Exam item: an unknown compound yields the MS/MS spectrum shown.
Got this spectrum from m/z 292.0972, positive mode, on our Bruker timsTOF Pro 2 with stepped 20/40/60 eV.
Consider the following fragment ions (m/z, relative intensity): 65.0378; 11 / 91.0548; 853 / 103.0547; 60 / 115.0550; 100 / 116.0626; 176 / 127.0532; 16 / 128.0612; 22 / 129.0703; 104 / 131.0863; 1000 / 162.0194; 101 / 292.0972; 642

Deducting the [M+Na]+ adduct from the precursor gives 292.0972 - 22.9892 = 269.1080 Da.
Mass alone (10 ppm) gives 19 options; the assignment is C13H19NO3S, error -2.2 ppm, RDBE 5.
Can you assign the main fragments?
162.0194 C3H9NNaO3S+, loss of C10H10
131.0863 C10H11+, loss of C3H8NNaO3S
129.0703 C10H9+, loss of C3H10NNaO3S
116.0626 C9H8+, loss of C4H11NNaO3S
103.0547 C8H7+, loss of C5H12NNaO3S
91.0548 C7H7+, loss of C6H12NNaO3S; benzyl/tropylium
Fragments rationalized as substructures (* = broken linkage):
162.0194 *NS(=O)(=O)CCOC
131.0863 *C(c1ccccc1)C1CC1
129.0703 *C(c1ccccc1)C1CC1
91.0548 *C(*)c1ccccc1
Solution: N-[cyclopropyl(phenyl)methyl]-2-methoxyethane-1-sulfonamide (C13H19NO3S), SMILES COCCS(=O)(=O)NC(c1ccccc1)C1CC1.
